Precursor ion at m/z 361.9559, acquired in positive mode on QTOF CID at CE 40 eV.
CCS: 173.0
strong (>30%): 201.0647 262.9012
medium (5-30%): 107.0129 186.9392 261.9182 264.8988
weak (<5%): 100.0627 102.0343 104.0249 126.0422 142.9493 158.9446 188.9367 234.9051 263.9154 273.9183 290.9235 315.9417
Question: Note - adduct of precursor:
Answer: [M+H]+
Question: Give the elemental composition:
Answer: C9H8BrN5O4S
Question: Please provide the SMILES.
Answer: Cn1nnc(NS(=O)(=O)c2ccc(Br)c(C(=O)O)c2)n1
Question: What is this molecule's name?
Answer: 2-bromo-5-[(2-methyl-2H-1,2,3,4-tetrazol-5-yl)sulfamoyl]benzoic acid
